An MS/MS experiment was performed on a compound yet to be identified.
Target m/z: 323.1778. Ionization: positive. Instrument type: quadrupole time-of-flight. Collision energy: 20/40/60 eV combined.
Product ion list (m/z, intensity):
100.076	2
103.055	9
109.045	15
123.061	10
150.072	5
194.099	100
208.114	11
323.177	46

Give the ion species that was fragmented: [M+H]+. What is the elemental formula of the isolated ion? C17H24FN2O3+. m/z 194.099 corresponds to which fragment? C11H13FNO+. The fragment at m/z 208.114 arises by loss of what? C5H9NO2. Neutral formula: C17H23FN2O3. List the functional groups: amide, tertiary amine, benzene ring, morpholine, aryl fluoride. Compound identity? 2-(2-fluorophenyl)-2-(morpholin-4-yl)-1-(1,4-oxazepan-4-yl)ethan-1-one. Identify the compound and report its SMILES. O=C(C(c1ccccc1F)N1CCOCC1)N1CCCOCC1.
